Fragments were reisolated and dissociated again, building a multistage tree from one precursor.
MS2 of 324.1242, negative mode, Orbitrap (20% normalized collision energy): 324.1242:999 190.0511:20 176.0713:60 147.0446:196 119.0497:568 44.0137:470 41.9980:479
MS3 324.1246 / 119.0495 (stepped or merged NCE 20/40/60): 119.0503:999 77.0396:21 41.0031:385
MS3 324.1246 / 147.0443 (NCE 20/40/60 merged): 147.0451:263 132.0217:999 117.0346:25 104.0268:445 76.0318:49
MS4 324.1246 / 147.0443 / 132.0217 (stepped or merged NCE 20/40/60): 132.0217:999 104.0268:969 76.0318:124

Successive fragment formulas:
C19H18NO4-, minus C11H11NO3 gives C8H7O-
C19H18NO4-, minus C10H11NO2 gives C9H7O2-, minus CH3 gives C8H4O2-
Q: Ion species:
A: [M-H]-
Q: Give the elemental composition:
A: C19H19NO4
Q: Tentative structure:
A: COc1cccc2cc(C(=O)NCCC(O)c3ccccc3)oc12
